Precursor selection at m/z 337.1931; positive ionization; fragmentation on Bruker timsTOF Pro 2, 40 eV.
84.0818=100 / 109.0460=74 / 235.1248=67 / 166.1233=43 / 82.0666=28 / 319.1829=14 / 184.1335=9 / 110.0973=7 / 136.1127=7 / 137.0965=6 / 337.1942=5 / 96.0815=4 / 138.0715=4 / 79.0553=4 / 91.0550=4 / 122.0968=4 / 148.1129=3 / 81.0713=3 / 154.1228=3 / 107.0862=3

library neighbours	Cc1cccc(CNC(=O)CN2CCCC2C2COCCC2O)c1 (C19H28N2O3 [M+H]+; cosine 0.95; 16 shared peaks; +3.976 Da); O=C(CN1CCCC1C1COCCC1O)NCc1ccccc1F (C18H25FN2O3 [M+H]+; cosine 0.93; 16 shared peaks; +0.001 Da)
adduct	[M+H]+
neutral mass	336.1849
formula	C18H25FN2O3
smiles	O=C(CN1CCCC1C1COCCC1O)NCc1ccc(F)cc1
